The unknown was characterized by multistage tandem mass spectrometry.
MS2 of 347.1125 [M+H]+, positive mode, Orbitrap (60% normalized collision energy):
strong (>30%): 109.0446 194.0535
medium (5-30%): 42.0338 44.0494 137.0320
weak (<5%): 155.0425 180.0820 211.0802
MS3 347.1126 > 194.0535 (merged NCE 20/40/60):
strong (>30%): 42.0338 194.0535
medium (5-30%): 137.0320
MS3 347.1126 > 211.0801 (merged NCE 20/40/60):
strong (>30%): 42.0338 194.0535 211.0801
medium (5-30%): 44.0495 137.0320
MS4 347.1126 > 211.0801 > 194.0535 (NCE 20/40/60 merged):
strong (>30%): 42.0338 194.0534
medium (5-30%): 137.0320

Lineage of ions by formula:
C14H15F4N4O2+ -(C8H8FNO)-> C6H7F3N3O+
C14H15F4N4O2+ -(C8H5FO)-> C6H10F3N4O+ -(H3N)-> C6H7F3N3O+
1. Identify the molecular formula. C14H14F4N4O2
2. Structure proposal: Cn1c(C(F)(F)F)nn(CCNC(=O)Cc2ccc(F)cc2)c1=O
